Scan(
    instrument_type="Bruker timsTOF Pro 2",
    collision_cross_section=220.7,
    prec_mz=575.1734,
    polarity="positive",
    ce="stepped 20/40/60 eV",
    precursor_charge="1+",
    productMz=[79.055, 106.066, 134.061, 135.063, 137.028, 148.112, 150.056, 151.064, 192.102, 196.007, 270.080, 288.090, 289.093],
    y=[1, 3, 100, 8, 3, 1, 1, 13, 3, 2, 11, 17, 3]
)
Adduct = [2M+H]+
Formula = C12H17NO5S
Fragments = 288.090 C12H18NO5S+; 151.064 C8H9NO2+; 134.061 C8H8NO+
Smiles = Cc1cc(C(=O)O)ccc1NS(=O)(=O)CC(C)OC
Name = 4-(2-methoxypropanesulfonamido)-3-methylbenzoic acid
